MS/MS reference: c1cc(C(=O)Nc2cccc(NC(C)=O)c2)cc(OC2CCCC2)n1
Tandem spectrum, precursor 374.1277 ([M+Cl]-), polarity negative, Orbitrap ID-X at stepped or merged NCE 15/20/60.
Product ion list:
94.0296 , 11 / 175.0516 , 35 / 228.0784 , 16 / 270.0894 , 13 / 338.1511 , 100
